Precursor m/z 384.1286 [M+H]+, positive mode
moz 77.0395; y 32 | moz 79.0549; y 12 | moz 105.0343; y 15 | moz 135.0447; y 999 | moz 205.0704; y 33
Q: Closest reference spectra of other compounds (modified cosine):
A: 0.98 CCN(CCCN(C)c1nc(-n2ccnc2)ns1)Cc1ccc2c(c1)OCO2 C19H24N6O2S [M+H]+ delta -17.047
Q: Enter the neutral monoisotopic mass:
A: 383.1205
Q: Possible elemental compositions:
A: C16H16F3N5O3 (+2.1 ppm), C16H19F2N5O2S (-3.7 ppm), C10H17F3N9O2P (+4.8 ppm), C11H23F2NO11 (-6.8 ppm), C16H21F4NO3S (+9.1 ppm); 120 CHNOPSFCl formulas within 10 ppm
Q: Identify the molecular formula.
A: C16H16F3N5O3
Q: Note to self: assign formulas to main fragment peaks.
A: 205.0704 C7H8F3N4+
Q: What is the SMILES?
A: O=C(CN1CCn2c(nnc2C(F)(F)F)C1)NCc1ccc2c(c1)OCO2
Q: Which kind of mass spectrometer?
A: Bruker timsTOF Pro 2
Q: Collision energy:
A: 40 eV
Q: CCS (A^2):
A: 175.2
